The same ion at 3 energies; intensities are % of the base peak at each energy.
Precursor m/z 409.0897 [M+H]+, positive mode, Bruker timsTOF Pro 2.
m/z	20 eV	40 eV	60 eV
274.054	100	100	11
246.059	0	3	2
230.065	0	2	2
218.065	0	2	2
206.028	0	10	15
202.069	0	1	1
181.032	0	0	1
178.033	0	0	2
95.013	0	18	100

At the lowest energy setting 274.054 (C14H12NO3S+) is the base peak; at the highest, 95.013 (C5H3O2+) is.
Question: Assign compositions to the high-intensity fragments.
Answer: 274.054 C14H12NO3S+, 206.028 C10H8NO2S+, 95.013 C5H3O2+
Question: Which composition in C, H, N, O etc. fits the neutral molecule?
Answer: C18H20N2O5S2
Question: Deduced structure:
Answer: O=C(Nc1sc2c(c1C(=O)NC1CCS(=O)(=O)C1)CCCC2)c1ccco1
